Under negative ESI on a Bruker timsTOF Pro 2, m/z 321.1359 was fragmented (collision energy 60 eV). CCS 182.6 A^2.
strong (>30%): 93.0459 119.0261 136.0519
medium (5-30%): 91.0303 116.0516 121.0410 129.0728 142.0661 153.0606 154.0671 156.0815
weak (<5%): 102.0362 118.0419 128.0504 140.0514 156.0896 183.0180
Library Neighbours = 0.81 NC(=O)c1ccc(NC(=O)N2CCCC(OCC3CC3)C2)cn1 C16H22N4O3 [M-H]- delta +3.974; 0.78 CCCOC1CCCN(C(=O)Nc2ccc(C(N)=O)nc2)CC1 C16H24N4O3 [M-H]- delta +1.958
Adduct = [M-H]-
Formula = C18H18N4O2
Fragments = 136.0519 C6H6N3O-, 119.0261 C6H3N2O-, 93.0459 C5H5N2-
Name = N-(6-carbamoylpyridin-3-yl)-2',3'-dihydro-1'H-spiro[cyclopropane-1,4'-isoquinoline]-2'-carboxamide
Smiles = NC(=O)c1ccc(NC(=O)N2Cc3ccccc3C3(CC3)C2)cn1
